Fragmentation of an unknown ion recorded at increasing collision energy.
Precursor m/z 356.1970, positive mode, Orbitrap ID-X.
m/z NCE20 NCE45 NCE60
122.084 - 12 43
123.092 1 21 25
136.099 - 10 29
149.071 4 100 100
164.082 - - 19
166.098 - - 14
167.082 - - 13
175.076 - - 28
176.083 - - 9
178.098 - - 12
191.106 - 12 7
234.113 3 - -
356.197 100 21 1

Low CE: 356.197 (C20H26N3O3+) most intense. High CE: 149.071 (C8H9N2O+) most intense.
1. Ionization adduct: [M+H]+
2. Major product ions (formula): 191.106 C12H15O2+, 178.098 C9H12N3O+, 175.076 C11H11O2+, 166.098 C8H12N3O+, 164.082 C8H10N3O+, 149.071 C8H9N2O+, 123.092 C7H11N2+, 122.084 C7H10N2+
3. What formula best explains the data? C20H25N3O3
4. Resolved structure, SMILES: COc1ccc(C2CCCN2C(=O)c2cnc3n2CCCC3)c(OC)c1
